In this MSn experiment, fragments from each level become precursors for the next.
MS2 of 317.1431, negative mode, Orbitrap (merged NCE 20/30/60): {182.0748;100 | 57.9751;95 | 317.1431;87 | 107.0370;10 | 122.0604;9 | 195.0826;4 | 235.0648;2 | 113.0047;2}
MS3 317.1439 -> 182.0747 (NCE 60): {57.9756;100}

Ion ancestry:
C16H21N4OS- -(C8H9NO)-> C8H12N3S-
Adduct	[M-H]-
Formula	C16H22N4OS
Smiles	c1(CNc2cccc(OC)c2)n[nH]c(=S)n1C1CCCCC1
